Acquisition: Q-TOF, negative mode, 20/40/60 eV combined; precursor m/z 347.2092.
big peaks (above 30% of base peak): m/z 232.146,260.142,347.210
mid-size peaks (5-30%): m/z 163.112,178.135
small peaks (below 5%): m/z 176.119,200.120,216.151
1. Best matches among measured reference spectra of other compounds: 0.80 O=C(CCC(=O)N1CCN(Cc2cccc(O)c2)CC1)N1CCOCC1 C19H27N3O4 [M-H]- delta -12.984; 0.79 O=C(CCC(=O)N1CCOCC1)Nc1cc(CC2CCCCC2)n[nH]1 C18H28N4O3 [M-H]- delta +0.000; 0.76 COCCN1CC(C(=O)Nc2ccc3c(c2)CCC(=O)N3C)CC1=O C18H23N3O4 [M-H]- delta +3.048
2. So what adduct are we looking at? [M-H]-
3. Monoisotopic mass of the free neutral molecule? 348.2161
4. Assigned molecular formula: C18H28N4O3
5. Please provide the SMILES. C1CCC(c2cc(NC(=O)CCC(=O)N3CCOCC3)n(C)n2)CC1
